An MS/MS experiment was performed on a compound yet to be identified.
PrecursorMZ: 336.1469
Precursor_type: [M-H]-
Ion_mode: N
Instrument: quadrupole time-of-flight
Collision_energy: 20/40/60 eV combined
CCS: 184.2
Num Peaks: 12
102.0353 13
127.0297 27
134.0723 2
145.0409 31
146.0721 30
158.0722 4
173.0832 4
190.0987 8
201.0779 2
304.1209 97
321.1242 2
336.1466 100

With [M-H]- as the ion type, we get M = 336.1469 + 1.0073 = 337.1542.
Within 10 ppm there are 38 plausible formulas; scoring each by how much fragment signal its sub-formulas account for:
C18H19N5O2 +0.9 ppm, 100%
C15H20FN5O3 -2.5 ppm, 100%
C16H24N3O3P -4.0 ppm, 97%
Fragment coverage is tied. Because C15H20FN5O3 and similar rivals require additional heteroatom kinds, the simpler C18H19N5O2 is chosen (+0.9 ppm; RDBE 12).
Interpretation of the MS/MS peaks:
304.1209 C17H14N5O-, loss of methanol (CH4O)
146.0721 C8H8N3-, loss of C10H10N2O2
145.0409 C8H5N2O-, loss of C10H13N3O
127.0297 C8H3N2-, loss of C10H15N3O2
102.0353 C7H4N-, loss of C11H14N4O2
So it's COC1CC(c2nc(C3CC3)n[nH]2)N(C(=O)c2ccc(C#N)cc2)C1, which fits C18H19N5O2.
